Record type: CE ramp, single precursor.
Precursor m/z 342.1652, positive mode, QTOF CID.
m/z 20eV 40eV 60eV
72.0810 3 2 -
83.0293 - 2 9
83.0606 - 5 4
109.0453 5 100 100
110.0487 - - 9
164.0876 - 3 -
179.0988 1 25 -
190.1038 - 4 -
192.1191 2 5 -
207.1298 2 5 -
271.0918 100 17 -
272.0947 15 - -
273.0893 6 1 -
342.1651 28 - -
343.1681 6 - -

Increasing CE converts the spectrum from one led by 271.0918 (C12H16FN2O2S+) to one led by 109.0453 (C7H6F+).
Question: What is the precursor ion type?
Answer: [M+H]+
Question: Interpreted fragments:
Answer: 271.0918 C12H16FN2O2S+, 179.0988 C10H12FN2+, 109.0453 C7H6F+
Question: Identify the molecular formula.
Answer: C16H24FN3O2S
Question: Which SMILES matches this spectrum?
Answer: S(=O)(=O)(NC1CCN(Cc2ccccc2F)CC1)N1CCCC1
